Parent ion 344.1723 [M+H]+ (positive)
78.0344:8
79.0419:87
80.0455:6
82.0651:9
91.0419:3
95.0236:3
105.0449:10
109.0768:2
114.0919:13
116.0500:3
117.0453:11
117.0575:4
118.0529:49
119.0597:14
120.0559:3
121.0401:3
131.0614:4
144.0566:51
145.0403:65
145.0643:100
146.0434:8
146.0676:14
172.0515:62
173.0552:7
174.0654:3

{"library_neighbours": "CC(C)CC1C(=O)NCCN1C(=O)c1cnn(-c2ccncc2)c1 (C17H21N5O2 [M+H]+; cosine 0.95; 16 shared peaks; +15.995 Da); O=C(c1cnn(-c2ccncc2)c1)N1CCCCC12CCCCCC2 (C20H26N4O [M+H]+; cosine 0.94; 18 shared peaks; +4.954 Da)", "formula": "C17H21N5O3", "precursor_ion": "C17H22N5O3+", "smiles": "CNC(=O)C1(COC)CCCN1C(=O)c1cnn(-c2ccncc2)c1", "instrument": "Bruker timsTOF Pro 2", "collision_energy": "60 eV", "ccs": "191.0"}
